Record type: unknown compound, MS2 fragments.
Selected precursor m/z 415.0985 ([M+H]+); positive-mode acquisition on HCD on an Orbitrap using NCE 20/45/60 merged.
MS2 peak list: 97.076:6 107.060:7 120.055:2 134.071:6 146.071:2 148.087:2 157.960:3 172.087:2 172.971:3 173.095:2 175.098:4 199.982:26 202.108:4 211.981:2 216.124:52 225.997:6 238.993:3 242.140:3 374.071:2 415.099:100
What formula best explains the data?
C17H19BrN8
Predicted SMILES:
Cc1cc(C)n(-c2ccc(N3CCN(c4ncc(Br)cn4)CC3)nn2)n1
State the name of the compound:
3-[4-(5-bromopyrimidin-2-yl)piperazin-1-yl]-6-(3,5-dimethyl-1H-pyrazol-1-yl)pyridazine
